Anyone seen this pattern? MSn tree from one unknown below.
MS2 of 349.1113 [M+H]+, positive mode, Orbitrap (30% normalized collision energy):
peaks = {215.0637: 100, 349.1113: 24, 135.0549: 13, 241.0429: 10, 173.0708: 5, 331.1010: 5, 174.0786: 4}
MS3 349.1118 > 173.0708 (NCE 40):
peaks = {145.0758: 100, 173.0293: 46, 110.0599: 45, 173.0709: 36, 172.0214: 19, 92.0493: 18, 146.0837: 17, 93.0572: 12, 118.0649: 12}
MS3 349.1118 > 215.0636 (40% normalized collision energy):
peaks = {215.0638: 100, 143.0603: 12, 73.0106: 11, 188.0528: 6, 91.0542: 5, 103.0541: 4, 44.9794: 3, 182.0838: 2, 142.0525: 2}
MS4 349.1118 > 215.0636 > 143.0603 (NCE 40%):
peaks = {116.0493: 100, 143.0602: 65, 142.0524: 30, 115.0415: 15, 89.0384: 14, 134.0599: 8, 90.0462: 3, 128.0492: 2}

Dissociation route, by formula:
C19H17N4OS+ -(C7H6N2O)-> C12H11N2S+
{"formula": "C19H16N4OS", "smiles": "Cc1ccnc(NC(=O)c2sc3nc(-c4ccccc4)cn3c2C)c1", "name": "SDCCGSBI-0133601.P001"}
